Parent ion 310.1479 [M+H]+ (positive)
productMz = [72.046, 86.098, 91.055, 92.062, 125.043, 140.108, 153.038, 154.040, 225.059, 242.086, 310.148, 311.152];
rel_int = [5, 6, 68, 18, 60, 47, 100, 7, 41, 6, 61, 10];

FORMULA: C16H23NO3S
PRECURSOR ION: C16H24NO3S+
SMILES: Cc1ccc(S(=O)(=O)CCC(=O)NC2CCCC2)c(C)c1
INSTRUMENT: Bruker timsTOF Pro 2
COLLISION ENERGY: stepped 20/40/60 eV
CCS: 177.9
